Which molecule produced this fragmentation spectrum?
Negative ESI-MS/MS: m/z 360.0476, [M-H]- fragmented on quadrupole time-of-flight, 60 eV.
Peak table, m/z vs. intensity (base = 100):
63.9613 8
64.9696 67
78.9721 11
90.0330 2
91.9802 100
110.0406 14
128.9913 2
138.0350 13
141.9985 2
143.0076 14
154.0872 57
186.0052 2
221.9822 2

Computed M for [M-H]-: 360.0476 + 1.0073 = 361.0549
Candidates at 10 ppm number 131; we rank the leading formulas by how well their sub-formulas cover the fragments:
C15H17ClFNO4S -0.6 ppm, 100%
C10H16N7O2PS2 +1.2 ppm, 100%
C16H15N3O3S2 -1.7 ppm, 100%
C15H17ClFNO4S and C16H15N3O3S2 explain the fragments about equally well. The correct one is C15H17ClFNO4S (-0.6 ppm, RDBE 7).
Breaking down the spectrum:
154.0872 C8H12NO2-, loss of C7H4ClFO2S
143.0076 C7H5ClF-, loss of C8H11NO4S
91.9802 CH2NO2S-, loss of C14H14ClFO2
78.9721 HNO2S-, loss of C15H15ClFO2
64.9696 HO2S-, loss of C15H15ClFNO2
Fragment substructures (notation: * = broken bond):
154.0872 *N1CC(C(=O)O)C(C2CC2)C1
143.0076 *Cc1cc(F)ccc1Cl
Identity: rac-(3R,4R)-1-[(2-chloro-5-fluorophenyl)methanesulfonyl]-4-cyclopropylpyrrolidine-3-carboxylic acid, C15H17ClFNO4S, structure O=C(O)C1CN(S(=O)(=O)Cc2cc(F)ccc2Cl)CC1C1CC1.
